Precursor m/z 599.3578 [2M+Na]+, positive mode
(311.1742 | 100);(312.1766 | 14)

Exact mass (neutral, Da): 288.1838
Which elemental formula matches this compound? C17H24N2O2
Major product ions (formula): 311.1742 C17H24N2NaO2+
Which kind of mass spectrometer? Bruker timsTOF Pro 2
CE: stepped 20/40/60 eV
Collision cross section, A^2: 250.6
